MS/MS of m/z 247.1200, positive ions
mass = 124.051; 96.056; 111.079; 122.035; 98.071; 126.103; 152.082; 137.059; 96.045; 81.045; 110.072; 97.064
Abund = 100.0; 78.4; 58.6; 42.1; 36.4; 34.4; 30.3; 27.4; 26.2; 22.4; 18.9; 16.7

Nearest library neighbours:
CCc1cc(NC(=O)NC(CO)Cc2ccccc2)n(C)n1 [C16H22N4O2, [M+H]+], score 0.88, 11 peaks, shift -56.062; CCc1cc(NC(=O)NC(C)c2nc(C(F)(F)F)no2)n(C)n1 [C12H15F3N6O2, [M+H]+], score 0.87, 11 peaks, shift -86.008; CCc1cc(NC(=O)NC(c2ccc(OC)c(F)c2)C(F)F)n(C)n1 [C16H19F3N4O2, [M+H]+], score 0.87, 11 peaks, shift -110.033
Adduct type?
[M+H]+
What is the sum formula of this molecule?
C12H14N4O2
Putative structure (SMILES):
CCc1cc(NC(=O)c2ncccc2O)n(C)n1
Assigned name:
N-(3-ethyl-1-methyl-1H-pyrazol-5-yl)-3-hydroxypyridine-2-carboxamide
Instrument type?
Bruker timsTOF Pro 2
Which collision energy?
60 eV
